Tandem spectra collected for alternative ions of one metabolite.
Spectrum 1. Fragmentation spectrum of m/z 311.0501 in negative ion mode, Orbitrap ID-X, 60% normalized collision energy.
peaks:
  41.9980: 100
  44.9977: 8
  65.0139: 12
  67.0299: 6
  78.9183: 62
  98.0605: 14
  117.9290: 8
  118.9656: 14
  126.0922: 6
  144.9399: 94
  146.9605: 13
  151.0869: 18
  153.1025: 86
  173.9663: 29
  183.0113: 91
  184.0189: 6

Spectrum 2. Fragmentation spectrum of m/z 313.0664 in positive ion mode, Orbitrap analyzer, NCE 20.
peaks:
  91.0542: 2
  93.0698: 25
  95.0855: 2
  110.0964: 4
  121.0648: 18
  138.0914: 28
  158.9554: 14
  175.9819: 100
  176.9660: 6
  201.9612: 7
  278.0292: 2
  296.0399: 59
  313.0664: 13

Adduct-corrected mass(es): 312.0574 from 311.0501 as [M-H]-, 312.0591 from 313.0664 as [M+H]+.
FORMULA: C12H17BrN4O
FRAGMENTS: from the [M-H]- precursor, 173.9663 C4H5BrN3-; 153.1025 C8H13N2O-; 144.9399 C3H2BrN2-; 78.9183 Br-; 41.9980 CNO-
NAME: rac-(1R,5R,6S)-6-amino-N-[(4-bromo-1H-pyrazol-5-yl)methyl]bicyclo[3.2.0]heptane-3-carboxamide
SMILES: c1(CNC(=O)C2CC3CC(N)C3C2)[nH]ncc1Br
